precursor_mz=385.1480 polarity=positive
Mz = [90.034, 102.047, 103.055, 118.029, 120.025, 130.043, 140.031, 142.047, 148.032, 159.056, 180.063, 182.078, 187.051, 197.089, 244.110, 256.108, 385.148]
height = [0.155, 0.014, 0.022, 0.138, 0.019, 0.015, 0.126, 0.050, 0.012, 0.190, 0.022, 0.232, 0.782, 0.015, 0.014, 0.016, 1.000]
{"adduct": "[M+H]+", "formula": "C20H18F2N4O2", "fragments": "187.051 C10H7N2O2+, 182.078 C10H10F2N+, 140.031 C7H4F2N+, 118.029 C7H4NO+, 90.034 C6H4N+", "rdbe": "13", "smiles": "Cc1nnc(-c2cccc(C(=O)NC3CCN(c4c(F)cccc4F)C3)c2)o1", "instrument": "Bruker timsTOF Pro 2", "collision_energy": "20/40/60 eV combined", "ccs": "195.8"}
